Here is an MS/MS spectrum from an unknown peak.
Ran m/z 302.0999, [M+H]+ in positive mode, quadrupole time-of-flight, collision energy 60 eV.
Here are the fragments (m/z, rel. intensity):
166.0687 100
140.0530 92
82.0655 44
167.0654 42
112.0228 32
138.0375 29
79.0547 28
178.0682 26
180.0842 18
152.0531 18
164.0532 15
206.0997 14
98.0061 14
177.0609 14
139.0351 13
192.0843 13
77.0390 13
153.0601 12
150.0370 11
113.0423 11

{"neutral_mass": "301.0919", "precursor_ion": "C12H20N3O2S2+", "fragments": "180.0842 C10H14NS+, 178.0682 C10H12NS+, 166.0687 C9H12NS+, 152.0531 C8H10NS+, 140.0530 C7H10NS+, 138.0375 C7H8NS+, 112.0228 C5H6NS+, 82.0655 C5H8N+", "formula": "C12H19N3O2S2", "rdbe": "5", "groups": "sulfonamide; piperidine; thiazole", "smiles": "NS(=O)(=O)N1CCC(c2nc3c(s2)CCCC3)CC1"}
